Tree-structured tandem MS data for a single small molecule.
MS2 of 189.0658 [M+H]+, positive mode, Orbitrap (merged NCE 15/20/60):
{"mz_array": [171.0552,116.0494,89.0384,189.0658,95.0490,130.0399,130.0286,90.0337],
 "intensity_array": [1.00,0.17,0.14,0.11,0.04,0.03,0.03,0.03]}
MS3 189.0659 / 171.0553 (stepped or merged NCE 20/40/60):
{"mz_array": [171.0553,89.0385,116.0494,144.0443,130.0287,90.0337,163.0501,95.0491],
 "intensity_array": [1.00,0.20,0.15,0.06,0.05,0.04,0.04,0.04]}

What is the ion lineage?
C10H9N2O2+, minus H2O gives C10H7N2O+
formula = C10H8N2O2
name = 2-(1H-pyrazol-1-yl)benzoic acid
smiles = O=C(O)c1ccccc1-n1cccn1
